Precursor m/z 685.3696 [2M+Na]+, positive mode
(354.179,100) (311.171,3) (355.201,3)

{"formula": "C18H25N3O3", "fragments": "354.179 C18H25N3NaO3+", "instrument": "Bruker timsTOF Pro 2", "collision_energy": "60 eV", "ccs": "254.1"}
